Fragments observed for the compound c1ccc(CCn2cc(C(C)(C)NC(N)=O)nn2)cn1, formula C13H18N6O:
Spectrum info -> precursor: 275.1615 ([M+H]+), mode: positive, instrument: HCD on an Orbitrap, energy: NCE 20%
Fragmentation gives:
peak_mz            RelativeIntensity  label
========================================================
215.1294           100                C12H15N4+
187.1232           19
133.0762           4
106.0652           30                 C7H8N+
95.0730            3
94.0652            6                  C6H8N+
